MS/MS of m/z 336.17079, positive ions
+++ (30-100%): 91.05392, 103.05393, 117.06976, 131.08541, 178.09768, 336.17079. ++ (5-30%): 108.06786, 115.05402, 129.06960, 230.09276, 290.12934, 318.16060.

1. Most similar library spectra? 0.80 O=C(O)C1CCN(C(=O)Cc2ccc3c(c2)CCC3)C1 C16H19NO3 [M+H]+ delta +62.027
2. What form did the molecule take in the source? [M+H]+
3. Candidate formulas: C20H21N3O2 (+0.4 ppm), C13H26F4NO2P (-0.6 ppm), C15H22ClN7 (+3.0 ppm); 18 CHNOPSFCl formulas within 5 ppm
4. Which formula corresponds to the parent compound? C20H21N3O2
5. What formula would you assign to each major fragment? 178.09768 C9H12N3O+; 131.08541 C10H11+; 91.05392 C7H7+
6. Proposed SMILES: O=C1NCCN1c1cccc(NC(=O)C2(c3ccccc3)CCC2)c1
7. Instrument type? Orbitrap ID-X
8. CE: stepped or merged NCE 20/30/60
